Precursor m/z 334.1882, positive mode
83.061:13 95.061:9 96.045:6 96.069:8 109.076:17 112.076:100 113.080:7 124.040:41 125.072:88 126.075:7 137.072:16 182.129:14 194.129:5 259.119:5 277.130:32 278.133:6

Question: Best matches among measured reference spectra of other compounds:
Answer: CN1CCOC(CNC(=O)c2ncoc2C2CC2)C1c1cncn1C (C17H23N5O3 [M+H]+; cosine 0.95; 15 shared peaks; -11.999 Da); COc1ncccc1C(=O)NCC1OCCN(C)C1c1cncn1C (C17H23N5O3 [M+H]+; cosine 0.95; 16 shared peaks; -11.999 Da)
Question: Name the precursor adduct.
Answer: [M+H]+
Question: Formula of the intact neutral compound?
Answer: C16H23N5O3
Question: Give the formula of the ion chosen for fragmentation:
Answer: C16H24N5O3+
Question: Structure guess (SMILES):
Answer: CCc1ocnc1C(=O)NCC1OCCN(C)C1c1cncn1C
Question: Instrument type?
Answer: Bruker timsTOF Pro 2
Question: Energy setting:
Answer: 40 eV
Question: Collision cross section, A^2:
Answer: 176.3
